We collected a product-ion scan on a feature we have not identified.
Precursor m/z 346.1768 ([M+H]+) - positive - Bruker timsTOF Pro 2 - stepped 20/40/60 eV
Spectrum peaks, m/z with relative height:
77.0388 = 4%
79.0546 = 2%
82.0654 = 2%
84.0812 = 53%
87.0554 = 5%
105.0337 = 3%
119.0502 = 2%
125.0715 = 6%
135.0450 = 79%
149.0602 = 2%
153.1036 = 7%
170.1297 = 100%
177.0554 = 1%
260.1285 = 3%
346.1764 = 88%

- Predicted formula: C18H23N3O4
- 2D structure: O=C(CCc1ccc2c(c1)OCO2)N1CCC(N2CCNC2=O)CC1
